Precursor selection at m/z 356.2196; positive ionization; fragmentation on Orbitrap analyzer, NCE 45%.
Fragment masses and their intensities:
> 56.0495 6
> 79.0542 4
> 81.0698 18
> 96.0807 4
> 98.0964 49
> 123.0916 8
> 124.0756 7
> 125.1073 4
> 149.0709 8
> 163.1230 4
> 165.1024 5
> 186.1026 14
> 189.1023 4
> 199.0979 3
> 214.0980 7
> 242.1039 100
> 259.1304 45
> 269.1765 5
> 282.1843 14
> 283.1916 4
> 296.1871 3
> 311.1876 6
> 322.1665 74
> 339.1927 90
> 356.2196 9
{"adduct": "[M+H]+", "neutral_mass": "355.2121", "precursor_ion": "C18H26N7O+", "fragments": "339.1927 C18H23N6O+, 322.1665 C18H20N5O+, 259.1304 C12H15N6O+, 242.1039 C12H12N5O+, 98.0964 C6H12N+", "neutral_losses": "H3N (ammonia) to 339.1927", "formula": "C18H25N7O", "groups": "amide, primary amine, aniline nitrogen, pyridine", "smiles": "c1(Nc2cc(NC3CCCCC3N)nnc2C(N)=O)ccc(C)c(C)n1"}
